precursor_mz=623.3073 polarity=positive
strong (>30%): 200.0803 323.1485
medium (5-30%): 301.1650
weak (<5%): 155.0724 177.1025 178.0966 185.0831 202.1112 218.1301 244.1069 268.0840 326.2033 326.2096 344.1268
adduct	[2M+Na]+
formula	C16H20N4O2
groups	lactam, nitrile
smiles	C=CCN1CCC(n2nc(CC)c(CC)c(C#N)c2=O)C1=O
name	5,6-diethyl-3-oxo-2-[2-oxo-1-(prop-2-en-1-yl)pyrrolidin-3-yl]-2,3-dihydropyridazine-4-carbonitrile
instrument	Bruker timsTOF Pro 2
collision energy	60 eV
ccs	243.2
